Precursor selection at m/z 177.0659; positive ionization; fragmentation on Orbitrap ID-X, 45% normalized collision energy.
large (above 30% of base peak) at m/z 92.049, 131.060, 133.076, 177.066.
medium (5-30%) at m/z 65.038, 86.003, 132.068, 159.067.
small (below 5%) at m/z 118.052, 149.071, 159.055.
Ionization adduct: [M+H]+. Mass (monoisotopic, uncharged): 176.0586. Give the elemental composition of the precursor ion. C9H9N2O2+. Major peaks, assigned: 159.055 C9H7N2O+; 133.076 C8H9N2+; 132.068 C8H8N2+; 131.060 C8H7N2+. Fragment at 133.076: C8H9N2+. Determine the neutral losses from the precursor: H2O (water) to 159.055; CO2 (carbon dioxide) to 133.076; CH2O2 (formic acid (or H2O + CO)) to 131.060. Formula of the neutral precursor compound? C9H8N2O2. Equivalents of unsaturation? 7. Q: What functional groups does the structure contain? carboxylic acid, benzene ring, imidazole. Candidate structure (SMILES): Cn1cnc2cc(C(=O)O)ccc21.
